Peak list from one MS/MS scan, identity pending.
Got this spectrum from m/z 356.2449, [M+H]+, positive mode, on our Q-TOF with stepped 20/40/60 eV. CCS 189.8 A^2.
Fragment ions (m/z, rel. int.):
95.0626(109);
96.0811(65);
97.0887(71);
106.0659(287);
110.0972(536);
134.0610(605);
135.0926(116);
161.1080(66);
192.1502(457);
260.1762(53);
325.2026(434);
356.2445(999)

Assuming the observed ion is [M+H]+, M is 356.2449 - 1.0073 = 355.2376 Da.
At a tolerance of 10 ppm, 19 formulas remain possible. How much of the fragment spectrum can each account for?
C20H29N5O +1.2 ppm, 96%
C17H30FN5O2 -2.1 ppm, 98%
C20H34FNOS +8.8 ppm, 88%
Tie-break: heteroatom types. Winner C20H29N5O (+1.2 ppm, RDBE 9); runner-up C17H30FN5O2 needs more element kinds.
Candidate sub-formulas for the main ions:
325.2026 C19H25N4O+, loss of methylamine (CH5N)
192.1502 C11H18N3+, loss of C9H12N2O
134.0610 C8H8NO+, loss of C12H22N4
110.0972 C7H12N+, loss of C13H18N4O
106.0659 C7H8N+, loss of C13H22N4O
Fragment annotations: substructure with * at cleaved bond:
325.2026 *CCCC(CN(C)C(=O)c1ccncc1CC)C(*)c1ccnn1C
192.1502 *CC1CCCN(C)C1c1ccnn1C
134.0610 *C(=O)c1ccncc1CC
110.0972 *CC1CCCN(C)C1*
The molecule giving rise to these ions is CCc1cnccc1C(=O)N(C)CC1CCCN(C)C1c1ccnn1C (C20H29N5O).
